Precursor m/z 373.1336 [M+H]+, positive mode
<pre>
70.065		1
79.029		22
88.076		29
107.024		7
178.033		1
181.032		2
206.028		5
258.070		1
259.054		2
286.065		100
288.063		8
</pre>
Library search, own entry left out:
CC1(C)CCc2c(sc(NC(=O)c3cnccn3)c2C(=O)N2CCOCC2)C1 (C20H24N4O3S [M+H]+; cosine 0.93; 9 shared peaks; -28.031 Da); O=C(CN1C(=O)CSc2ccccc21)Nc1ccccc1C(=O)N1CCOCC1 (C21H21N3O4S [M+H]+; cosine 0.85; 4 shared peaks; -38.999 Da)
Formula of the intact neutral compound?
C18H20N4O3S
Write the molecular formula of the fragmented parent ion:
C18H21N4O3S+
Main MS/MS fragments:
286.065 C14H12N3O2S+, 88.076 C4H10NO+, 79.029 C4H3N2+
2D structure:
O=C(Nc1sc2c(c1C(=O)N1CCOCC1)CCCC2)c1cnccn1
Instrument:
Bruker timsTOF Pro 2
CE:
20/40/60 eV combined
CCS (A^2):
187.0
